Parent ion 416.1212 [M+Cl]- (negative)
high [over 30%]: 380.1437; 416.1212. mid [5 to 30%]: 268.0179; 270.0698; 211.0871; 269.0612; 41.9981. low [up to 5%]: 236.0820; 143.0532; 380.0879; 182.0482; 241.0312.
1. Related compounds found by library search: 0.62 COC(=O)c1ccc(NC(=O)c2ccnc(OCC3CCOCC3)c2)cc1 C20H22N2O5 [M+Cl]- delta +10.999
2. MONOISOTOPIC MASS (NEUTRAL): 381.1511
3. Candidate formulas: C16H26F2NO5P (+0.3 ppm), C21H23N3O2S (+1.8 ppm), C13H27F3NO6P (-2.7 ppm), C15H25F2N3O4S (-4.2 ppm); 47 CHNOPSFCl formulas within 5 ppm
4. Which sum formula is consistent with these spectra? C21H23N3O2S
5. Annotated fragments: 380.1437 C21H22N3O2S-; 268.0179 C13H6N3O2S-; 236.0820 C14H10N3O-; 211.0871 C13H11N2O-; 41.9981 CNO-
6. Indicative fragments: 41.9981 = cyanate
7. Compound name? N-(6-ETHYL-5-OXO-5,6-DIHYDROPYRIDO[2,3-B][1,5]BENZOTHIAZEPIN-9-YL)CYCLOHEXANECARBOXAMIDE
8. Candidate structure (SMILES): CCN1C(=O)c2cccnc2Sc2cc(NC(=O)C3CCCCC3)ccc21
9. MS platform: Orbitrap ID-X
10. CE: merged NCE 15/20/60
